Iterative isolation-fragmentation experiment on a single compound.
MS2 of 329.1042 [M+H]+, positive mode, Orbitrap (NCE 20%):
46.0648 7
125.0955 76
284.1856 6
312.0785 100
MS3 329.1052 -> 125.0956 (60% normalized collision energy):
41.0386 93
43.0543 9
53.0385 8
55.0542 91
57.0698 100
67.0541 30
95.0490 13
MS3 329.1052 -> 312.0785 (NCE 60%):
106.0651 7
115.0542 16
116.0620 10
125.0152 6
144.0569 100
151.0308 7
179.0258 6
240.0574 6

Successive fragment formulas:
C18H18ClN2O2+ -(H3N)-> C18H15ClNO2+
1. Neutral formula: C18H17ClN2O2
2. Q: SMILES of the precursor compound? Cc1ccc(NC(=O)C2CC2c2ccc(Cl)cc2)cc1C(N)=O
